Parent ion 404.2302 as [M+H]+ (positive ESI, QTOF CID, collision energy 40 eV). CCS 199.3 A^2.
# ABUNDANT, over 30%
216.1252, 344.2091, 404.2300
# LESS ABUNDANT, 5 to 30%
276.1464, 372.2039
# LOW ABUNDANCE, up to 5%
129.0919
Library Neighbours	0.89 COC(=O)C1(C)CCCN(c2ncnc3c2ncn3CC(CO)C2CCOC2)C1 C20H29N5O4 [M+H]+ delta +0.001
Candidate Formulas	C23H28F3N3 (-1.5 ppm), C20H29N5O4 (+2.4 ppm), C16H33F3N3O3P (+4.4 ppm), C22H36Cl2FN (+5.1 ppm), C13H34FN7O2S2 (+7.4 ppm); 64 CHNOPSFCl formulas within 10 ppm
Formula	C20H29N5O4
Smiles	COC(=O)C1(C)CCCN(c2ncnc3c2ncn3CC2(CO)CCOCC2)C1
